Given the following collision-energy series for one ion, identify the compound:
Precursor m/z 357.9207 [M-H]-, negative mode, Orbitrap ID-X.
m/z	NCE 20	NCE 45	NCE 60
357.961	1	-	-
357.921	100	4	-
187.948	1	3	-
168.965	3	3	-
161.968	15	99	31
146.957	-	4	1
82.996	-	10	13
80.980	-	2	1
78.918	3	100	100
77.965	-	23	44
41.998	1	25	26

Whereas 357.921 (C12H9BrNO3S2-) is the most intense fragment under gentle conditions, 78.918 (Br-) prevails under harsh ones.
Give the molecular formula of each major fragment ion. 161.968 C4H4NO2S2-, 82.996 C4H3S-, 78.918 Br-, 77.965 NO2S-, 41.998 CNO-. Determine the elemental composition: C12H10BrNO3S2. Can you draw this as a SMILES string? O=C(Cc1ccc(Br)cc1)NS(=O)(=O)c1cccs1.
